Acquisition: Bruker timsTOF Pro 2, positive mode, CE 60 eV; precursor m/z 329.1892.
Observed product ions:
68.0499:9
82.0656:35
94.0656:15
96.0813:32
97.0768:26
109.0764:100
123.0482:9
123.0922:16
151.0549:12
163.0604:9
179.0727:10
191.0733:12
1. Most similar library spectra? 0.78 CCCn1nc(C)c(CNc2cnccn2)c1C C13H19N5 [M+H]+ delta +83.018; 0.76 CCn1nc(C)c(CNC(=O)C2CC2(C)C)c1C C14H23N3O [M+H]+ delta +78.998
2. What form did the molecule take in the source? [M+H]+
3. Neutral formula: C17H21FN6
4. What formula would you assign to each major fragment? 191.0733 C9H8FN4+, 123.0922 C7H11N2+, 109.0764 C6H9N2+, 97.0768 C5H9N2+, 94.0656 C6H8N+
5. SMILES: CCCn1nc(C)c(CNc2ccc(F)c(-c3nc[nH]n3)c2)c1C
